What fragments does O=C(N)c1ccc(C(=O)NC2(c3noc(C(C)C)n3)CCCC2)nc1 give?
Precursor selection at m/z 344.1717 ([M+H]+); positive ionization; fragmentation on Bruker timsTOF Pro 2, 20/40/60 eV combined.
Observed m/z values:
{moz 232.1088, relInt 100, label C12H14N3O2+; moz 166.0622, relInt 87, label C7H8N3O2+; moz 121.0408, relInt 83, label C6H5N2O+; moz 179.1186, relInt 49, label C10H15N2O+; moz 149.0355, relInt 38, label C7H5N2O2+; moz 109.0773, relInt 32, label C6H9N2+; moz 214.0985, relInt 26, label C12H12N3O+; moz 344.1731, relInt 24, label C17H22N5O3+; moz 78.0354, relInt 18, label C5H4N+; moz 139.0510, relInt 6; moz 204.1139, relInt 4, label C11H14N3O+; moz 82.0665, relInt 3, label C5H8N+; moz 167.0458, relInt 3; moz 92.0508, relInt 2, label C6H6N+}
Ion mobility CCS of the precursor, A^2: 186.8
